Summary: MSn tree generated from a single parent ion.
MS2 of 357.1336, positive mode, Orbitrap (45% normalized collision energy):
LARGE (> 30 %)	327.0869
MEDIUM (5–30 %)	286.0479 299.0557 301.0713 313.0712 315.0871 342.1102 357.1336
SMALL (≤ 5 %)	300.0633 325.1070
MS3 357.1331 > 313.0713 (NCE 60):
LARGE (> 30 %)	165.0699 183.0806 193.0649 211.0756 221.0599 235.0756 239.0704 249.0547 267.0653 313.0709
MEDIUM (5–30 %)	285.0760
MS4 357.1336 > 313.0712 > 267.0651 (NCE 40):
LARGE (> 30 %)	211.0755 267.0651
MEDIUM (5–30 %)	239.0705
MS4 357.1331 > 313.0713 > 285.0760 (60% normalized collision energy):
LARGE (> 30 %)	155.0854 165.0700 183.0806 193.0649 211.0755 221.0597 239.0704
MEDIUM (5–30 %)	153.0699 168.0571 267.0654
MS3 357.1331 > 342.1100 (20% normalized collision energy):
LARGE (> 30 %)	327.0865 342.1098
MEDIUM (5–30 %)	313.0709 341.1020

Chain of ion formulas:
C20H21O6+ -(C3H8)-> C17H13O6+ -(CH2O2)-> C16H11O4+
C20H21O6+ -(C3H8)-> C17H13O6+ -(CO)-> C16H13O5+
C20H21O6+ -(CH3)-> C19H18O6+
What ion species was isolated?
[M+H]+
Top-ranked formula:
C20H20O6
Record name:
(+/-)-Deoxyherqueinone
Tentative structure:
COC1=C(O)c2c(O)c3c(c4c(C)cc(O)c(c24)C1=O)OC(C)C3(C)C
